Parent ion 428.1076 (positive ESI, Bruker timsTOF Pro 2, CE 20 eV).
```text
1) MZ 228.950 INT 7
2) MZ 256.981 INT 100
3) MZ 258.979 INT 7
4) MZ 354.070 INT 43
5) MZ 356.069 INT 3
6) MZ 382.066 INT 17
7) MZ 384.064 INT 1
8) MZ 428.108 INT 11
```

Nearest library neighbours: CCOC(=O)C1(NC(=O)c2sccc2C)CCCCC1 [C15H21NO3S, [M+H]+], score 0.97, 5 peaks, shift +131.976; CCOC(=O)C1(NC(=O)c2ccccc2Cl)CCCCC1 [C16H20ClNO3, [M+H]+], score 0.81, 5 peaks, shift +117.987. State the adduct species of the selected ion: [M+H]+. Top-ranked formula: C19H26BrNO5. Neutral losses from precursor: C2H6O (ethanol) to 382.066. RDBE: 7. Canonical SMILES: CCOC(=O)C1(NC(=O)c2cc(Br)c(OCC)c(OC)c2)CCCCC1.
